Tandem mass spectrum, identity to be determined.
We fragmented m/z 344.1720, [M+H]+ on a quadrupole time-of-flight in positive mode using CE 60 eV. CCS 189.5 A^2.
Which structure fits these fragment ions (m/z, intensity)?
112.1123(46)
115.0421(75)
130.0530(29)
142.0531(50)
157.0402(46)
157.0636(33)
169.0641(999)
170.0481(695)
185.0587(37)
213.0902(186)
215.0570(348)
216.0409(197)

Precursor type [M+H]+; M(neutral) = 344.1720 - 1.0073 = 343.1647 Da.
We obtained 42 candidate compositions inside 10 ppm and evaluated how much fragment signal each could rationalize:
C17H21N5O3 +0.8 ppm, 99%
C14H22FN5O4 -2.5 ppm, 33%
C12H21F4N5O2 +4.6 ppm, 50%
C15H18FN9 -6.4 ppm, 45%
C17H21F4N3 -7.1 ppm, 44%
C17H21N5O3 was retained as the molecular formula: +0.8 ppm, RDBE 10, best fragment agreement.
Annotated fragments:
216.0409 C10H6N3O3+, loss of C7H16N2
215.0570 C10H7N4O2+, loss of C7H15NO
157.0402 C9H5N2O+, loss of C8H17N3O2
142.0531 C9H6N2+, loss of C8H16N3O3
112.1123 C7H14N+, loss of C10H8N4O3
Portions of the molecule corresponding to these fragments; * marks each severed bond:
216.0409 *C(=O)c1ccn(-c2ccc([N+](=O)[O-])cc2)n1
215.0570 *NC(=O)c1ccn(-c2ccc([N+](*)=O)cc2)n1
142.0531 *c1ccc(-n2ccc(*)n2)cc1
112.1123 *CCN1CCCCC1
Result: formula C17H21N5O3, SMILES O=C(NCCN1CCCCC1)c1ccn(-c2ccc([N+](=O)[O-])cc2)n1
